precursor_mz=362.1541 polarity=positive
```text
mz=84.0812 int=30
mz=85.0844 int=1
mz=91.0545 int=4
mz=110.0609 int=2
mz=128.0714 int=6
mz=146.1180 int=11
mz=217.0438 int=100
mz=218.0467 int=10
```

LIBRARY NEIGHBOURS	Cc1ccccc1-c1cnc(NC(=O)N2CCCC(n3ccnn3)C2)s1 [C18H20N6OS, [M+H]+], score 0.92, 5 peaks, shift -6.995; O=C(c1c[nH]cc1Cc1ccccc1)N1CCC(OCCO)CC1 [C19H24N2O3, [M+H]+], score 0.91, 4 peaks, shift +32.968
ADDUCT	[M+H]+
CANDIDATE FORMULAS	C18H23N3O3S (+2.2 ppm), C13H29FNO5PS (-5.5 ppm), C11H23F3N5O3P (-6.2 ppm), C14H25ClN5O2P (+9.4 ppm); 77 CHNOPSFCl formulas within 10 ppm
FORMULA	C18H23N3O3S
GROUPS	alcohol; urea; benzene ring; piperidine; thiazole
SMILES	O=C(Nc1ncc(Cc2ccccc2)s1)N1CCCC(OCCO)C1
INSTRUMENT	Bruker timsTOF Pro 2
COLLISION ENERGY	40 eV
CCS	186.2
